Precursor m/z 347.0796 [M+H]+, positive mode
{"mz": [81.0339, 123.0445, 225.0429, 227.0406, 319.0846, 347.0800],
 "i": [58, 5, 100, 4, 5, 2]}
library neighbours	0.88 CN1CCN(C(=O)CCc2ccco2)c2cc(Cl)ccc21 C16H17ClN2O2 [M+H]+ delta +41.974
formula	C17H15ClN2O4
fragments	319.0846 C16H16ClN2O3+, 225.0429 C10H10ClN2O2+, 81.0339 C5H5O+
name	3-(9-chloro-3,4-dihydro-2H-1,5-benzodioxepin-7-yl)-5-[2-(furan-2-yl)ethyl]-1,2,4-oxadiazole
smiles	Clc1cc(-c2noc(CCc3ccco3)n2)cc2c1OCCCO2
instrument	Bruker timsTOF Pro 2
collision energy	20 eV
ccs	178.4
